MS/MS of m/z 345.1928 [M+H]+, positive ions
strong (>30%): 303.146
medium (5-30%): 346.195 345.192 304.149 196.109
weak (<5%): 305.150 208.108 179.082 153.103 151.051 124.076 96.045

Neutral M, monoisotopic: 344.1848. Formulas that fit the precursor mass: C18H24N4O3 (+2.0 ppm), C12H29ClN4O5 (+8.4 ppm), C11H29N4O6P (+8.9 ppm); 43 CHNOPSFCl formulas within 10 ppm. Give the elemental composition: C18H24N4O3. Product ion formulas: 303.146 C15H19N4O3+, 196.109 C9H14N3O2+, 153.103 C8H13N2O+. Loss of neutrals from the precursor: C3H6 (propene) to 303.146. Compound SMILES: Cc1cc(C2CCCN2C(=O)NCc2ccc(OC(C)C)nc2)on1. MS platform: Bruker timsTOF Pro 2. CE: 20 eV. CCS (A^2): 178.7.
